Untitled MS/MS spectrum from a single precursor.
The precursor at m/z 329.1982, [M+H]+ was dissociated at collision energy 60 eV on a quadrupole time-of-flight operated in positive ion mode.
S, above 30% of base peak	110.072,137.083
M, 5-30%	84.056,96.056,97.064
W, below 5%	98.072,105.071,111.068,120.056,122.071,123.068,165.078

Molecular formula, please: C18H24N4O2. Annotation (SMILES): Cc1ccc(C(C)C)cc1OCC(=O)N1CCn2c(C)nnc2C1.
